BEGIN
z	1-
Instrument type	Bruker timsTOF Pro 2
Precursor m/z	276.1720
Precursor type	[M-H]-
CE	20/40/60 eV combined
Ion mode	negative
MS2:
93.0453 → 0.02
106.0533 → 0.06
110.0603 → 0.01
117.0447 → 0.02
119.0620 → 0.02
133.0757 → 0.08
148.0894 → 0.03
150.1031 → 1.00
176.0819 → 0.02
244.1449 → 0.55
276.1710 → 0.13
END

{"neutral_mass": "277.1790", "precursor_ion": "C15H22N3O2-", "fragments": "244.1449 C14H18N3O-, 150.1031 C8H12N3-, 148.0894 C8H10N3-, 133.0757 C8H9N2-, 106.0533 C6H6N2-", "formula": "C15H23N3O2", "rdbe": "6", "groups": "amide; methoxy; piperidine; imidazole", "name": "1-[2-(1H-imidazol-2-yl)piperidin-1-yl]-2-(1-methoxycyclobutyl)ethan-1-one", "smiles": "COC1(CC(=O)N2CCCCC2c2ncc[nH]2)CCC1"}
